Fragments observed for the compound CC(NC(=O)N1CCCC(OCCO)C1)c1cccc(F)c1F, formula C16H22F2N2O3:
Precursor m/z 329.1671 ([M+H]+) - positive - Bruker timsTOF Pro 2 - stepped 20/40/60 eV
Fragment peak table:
```text
* Mz 84.0812; int 100
* Mz 101.0389; int 5
* Mz 110.0606; int 13
* Mz 121.0454; int 2
* Mz 127.0869; int 4
* Mz 128.0710; int 24
* Mz 141.0515; int 12
* Mz 146.1180; int 23
* Mz 172.0971; int 45
* Mz 189.1239; int 14
* Mz 267.1310; int 10
* Mz 329.1673; int 22
```
